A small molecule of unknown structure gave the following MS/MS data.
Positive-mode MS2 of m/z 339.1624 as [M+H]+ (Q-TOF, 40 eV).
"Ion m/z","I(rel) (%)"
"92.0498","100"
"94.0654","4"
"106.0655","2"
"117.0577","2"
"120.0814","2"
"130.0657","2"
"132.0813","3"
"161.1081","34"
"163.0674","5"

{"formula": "C19H19FN4O", "smiles": "Cc1cc(-c2noc(CN(Cc3cccnc3)C3CC3)n2)ccc1F", "name": "N-{[3-(4-fluoro-3-methylphenyl)-1,2,4-oxadiazol-5-yl]methyl}-N-[(pyridin-3-yl)methyl]cyclopropanamine"}
